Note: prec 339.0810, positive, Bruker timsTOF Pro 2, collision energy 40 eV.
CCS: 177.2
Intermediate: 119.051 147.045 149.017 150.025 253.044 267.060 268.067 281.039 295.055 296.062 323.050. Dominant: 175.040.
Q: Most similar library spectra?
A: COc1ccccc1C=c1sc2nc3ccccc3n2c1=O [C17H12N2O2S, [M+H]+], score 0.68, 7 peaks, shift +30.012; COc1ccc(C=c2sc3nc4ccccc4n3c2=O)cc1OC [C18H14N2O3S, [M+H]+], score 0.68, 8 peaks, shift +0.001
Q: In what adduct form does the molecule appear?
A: [M+H]+
Q: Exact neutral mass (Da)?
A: 338.0725
Q: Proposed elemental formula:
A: C18H14N2O3S
Q: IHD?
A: 13
Q: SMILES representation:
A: COc1cccc(C=c2sc3nc4ccccc4n3c2=O)c1OC
